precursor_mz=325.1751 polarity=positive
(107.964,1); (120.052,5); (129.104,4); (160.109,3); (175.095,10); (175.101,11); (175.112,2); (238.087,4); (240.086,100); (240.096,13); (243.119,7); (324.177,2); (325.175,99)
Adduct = [M+Na]+
Candidate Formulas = C15H22N6O (+1.2 ppm), C14H26F4O2 (-3.4 ppm), C20H24F2 (+4.2 ppm), C9H24F2N6O3 (-6.3 ppm), C17H28F2S (-6.9 ppm); 16 CHNOPSFCl formulas within 10 ppm
Formula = C15H22N6O
Smiles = Cn1ccnc1C(NC(=O)N1CCCCC1)c1nccn1C
Name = N-[bis(1-methyl-1H-imidazol-2-yl)methyl]piperidine-1-carboxamide
Instrument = Bruker timsTOF Pro 2
Collision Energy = 20 eV
Ccs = 176.5
